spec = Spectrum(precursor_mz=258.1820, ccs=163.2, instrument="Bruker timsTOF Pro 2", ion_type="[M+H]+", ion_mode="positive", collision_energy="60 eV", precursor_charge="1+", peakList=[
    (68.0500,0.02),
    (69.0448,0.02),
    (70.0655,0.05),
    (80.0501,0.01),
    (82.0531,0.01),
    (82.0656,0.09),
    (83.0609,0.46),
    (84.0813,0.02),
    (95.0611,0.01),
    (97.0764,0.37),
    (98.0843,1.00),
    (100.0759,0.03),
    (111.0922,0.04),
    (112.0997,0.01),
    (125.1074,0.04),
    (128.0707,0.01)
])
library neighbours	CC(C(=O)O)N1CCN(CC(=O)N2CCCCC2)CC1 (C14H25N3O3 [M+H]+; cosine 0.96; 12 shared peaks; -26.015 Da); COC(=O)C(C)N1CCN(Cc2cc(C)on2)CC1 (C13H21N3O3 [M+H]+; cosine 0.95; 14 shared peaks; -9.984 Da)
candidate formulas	C12H23N3O3 (+3.0 ppm), C10H20FN7 (-6.6 ppm), C12H23F4N (-7.5 ppm)
formula	C12H23N3O3
fragments	125.1074 C7H13N2+, 111.0922 C6H11N2+, 100.0759 C5H10NO+, 98.0843 C5H10N2+, 97.0764 C5H9N2+, 83.0609 C4H7N2+, 82.0656 C5H8N+, 70.0655 C4H8N+
smiles	CC(C)NC(=O)CN1CCN(C(C)C(=O)O)CC1
